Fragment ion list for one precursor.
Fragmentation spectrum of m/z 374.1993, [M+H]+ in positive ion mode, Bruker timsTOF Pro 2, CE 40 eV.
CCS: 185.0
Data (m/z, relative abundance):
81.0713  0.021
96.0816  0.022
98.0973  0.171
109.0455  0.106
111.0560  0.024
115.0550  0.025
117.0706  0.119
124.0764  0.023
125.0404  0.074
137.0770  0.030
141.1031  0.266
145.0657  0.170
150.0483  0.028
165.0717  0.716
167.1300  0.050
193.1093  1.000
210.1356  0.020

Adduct [M+H]+ -> M = 374.1993 - 1.0073 = 373.1920 Da
53 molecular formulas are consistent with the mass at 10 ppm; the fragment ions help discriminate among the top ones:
C10H26F2N9O2P +1.4 ppm, 100%
C16H25F2N5O3 -1.4 ppm, 100%
C19H24FN5O2 +1.7 ppm, 100%
C17H29FN3O3P -2.8 ppm, 100%
C13H26F3N5O4 -4.5 ppm, 100%
Coverage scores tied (C19H24FN5O2, C16H25F2N5O3); formula set to C19H24FN5O2 (+1.7 ppm, RDBE 10).
Assign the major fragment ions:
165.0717 C10H10FO+, loss of C9H15N5O
141.1031 C7H13N2O+, loss of C12H12FN3O
125.0404 C7H6FO+, loss of C12H19N5O
109.0455 C7H6F+, loss of C12H19N5O2; fluorobenzyl
98.0973 C6H12N+, loss of C13H13FN4O2
Structural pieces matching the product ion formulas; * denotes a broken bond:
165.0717 *C1CCCOc2c(F)cccc21
141.1031 *CC1CCCN(C(=O)N*)C1
125.0404 *COc1c(*)cccc1F
98.0973 *CC1CCCN(*)C1
Note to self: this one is O=C(NC1CCCOc2c(F)cccc21)N1CCCC(Cn2ccnn2)C1, C19H24FN5O2.
